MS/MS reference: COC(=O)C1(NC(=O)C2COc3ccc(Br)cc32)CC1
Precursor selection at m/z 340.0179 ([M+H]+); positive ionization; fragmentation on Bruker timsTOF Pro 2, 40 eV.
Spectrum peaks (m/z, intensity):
- intense, > 30 %: 118.0417 [C8H6O+] 196.9601 [C8H6BrO+]
- moderate, 5–30 %: 84.0450 [C4H6NO+] 168.9652 [C7H6Br+] 201.0790 [C12H11NO2+]
- faint, ≤ 5 %: 116.0708 [C5H10NO2+] 200.0710 [C12H10NO2+] 252.0022 [C11H11BrNO+] 279.9973 [C12H11BrNO2+]
